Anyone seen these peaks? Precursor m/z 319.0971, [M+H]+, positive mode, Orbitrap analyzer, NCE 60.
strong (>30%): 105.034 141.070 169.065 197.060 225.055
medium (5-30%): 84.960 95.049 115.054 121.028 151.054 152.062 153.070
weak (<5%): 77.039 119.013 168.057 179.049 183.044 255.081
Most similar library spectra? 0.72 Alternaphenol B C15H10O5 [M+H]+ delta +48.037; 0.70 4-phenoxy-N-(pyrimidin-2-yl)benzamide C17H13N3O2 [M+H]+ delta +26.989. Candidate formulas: C13H11F5N4 (-1.8 ppm), C20H14O4 (+1.9 ppm), C12H24ClFO2S2 (+2.5 ppm), C12H18N2O6S (+4.0 ppm); 36 CHNOPSFCl formulas within 5 ppm. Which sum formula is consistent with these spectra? C20H14O4. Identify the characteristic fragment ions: 105.034 = benzoyl, 77.039 = phenyl. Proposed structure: O=C1OC(c2ccc(O)cc2)(c2ccc(O)cc2)c2ccccc21. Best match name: phenolphthalein.
